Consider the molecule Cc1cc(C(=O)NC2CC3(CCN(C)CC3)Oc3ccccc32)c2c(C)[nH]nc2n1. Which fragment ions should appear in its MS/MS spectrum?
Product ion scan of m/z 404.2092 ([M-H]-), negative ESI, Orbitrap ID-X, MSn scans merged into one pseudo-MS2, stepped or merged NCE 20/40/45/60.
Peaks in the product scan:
41.014:3 41.998:19[CNO-] 50.003:3[C3N-] 65.014:6 89.015:3 90.035:11[C6H4N-] 93.035:9[C6H5O-] 116.026:5 116.051:3[C8H6N-] 118.030:76[C7H4NO-] 120.046:9[C7H6NO-] 146.072:100[C8H8N3-] 189.078:4[C9H9N4O-] 232.088:47 249.091:4 250.099:43[C15H12N3O-] 265.109:6[C15H13N4O-] 275.094:3[C16H11N4O-] 293.105:53[C16H13N4O2-] 404.210:77[C23H26N5O2-]
